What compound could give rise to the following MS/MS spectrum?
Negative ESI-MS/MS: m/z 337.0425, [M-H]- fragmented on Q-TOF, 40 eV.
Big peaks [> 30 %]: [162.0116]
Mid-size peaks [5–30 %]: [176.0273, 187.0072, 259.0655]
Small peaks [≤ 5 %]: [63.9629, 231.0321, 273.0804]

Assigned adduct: [M-H]-. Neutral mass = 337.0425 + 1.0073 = 338.0498 Da.
Elemental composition C15H15ClN2O3S (+1.7 ppm, RDBE 9), picked from 123 formulas within 10 ppm.
Major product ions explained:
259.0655 C14H12ClN2O-, loss of CH2O2S
231.0321 C12H8ClN2O-, loss of C3H6O2S
187.0072 C10H4ClN2-, loss of C5H10O3S
162.0116 C9H5ClN-, loss of C6H9NO3S
Record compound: 7-chloro-N-[(3S)-2,2-dimethyl-1,1-dioxo-1lambda6-thietan-3-yl]quinoline-4-carboxamide [C15H15ClN2O3S] CC1(C)C(NC(=O)c2ccnc3cc(Cl)ccc23)CS1(=O)=O
